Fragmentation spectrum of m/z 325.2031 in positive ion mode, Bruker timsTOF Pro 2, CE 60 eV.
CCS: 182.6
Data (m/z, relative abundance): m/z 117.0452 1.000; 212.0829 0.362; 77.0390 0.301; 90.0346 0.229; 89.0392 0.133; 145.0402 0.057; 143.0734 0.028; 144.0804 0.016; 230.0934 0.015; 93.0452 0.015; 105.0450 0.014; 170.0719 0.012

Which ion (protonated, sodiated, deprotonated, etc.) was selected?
[M+H]+
Candidate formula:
C19H24N4O
Proper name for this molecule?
1-(5-cyclopropyl-1-phenyl-1H-1,2,4-triazole-3-carbonyl)azocane
Putative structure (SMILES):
O=C(c1nc(C2CC2)n(-c2ccccc2)n1)N1CCCCCCC1
